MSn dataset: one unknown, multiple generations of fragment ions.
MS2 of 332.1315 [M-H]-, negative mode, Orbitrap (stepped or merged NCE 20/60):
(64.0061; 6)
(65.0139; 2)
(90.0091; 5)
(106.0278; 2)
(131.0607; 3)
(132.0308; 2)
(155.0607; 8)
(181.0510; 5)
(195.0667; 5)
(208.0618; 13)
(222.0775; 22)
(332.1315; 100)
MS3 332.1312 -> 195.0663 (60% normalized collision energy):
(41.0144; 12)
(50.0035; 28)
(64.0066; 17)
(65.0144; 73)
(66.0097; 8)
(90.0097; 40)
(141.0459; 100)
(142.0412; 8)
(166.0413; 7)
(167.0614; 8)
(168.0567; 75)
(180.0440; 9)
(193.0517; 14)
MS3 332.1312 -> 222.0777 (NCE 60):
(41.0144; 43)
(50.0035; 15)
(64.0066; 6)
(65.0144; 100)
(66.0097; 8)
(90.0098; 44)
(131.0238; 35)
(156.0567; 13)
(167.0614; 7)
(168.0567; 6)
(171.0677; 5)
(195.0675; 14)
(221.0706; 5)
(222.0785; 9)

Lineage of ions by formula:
C19H15FN5- -(C8H8FN)-> C11H7N4-
C19H15FN5- -(C7H7F)-> C12H8N5-
formula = C19H16FN5
smiles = Cc1ccccc1-n1ncc2c(NCc3ccc(F)cc3)ncnc21
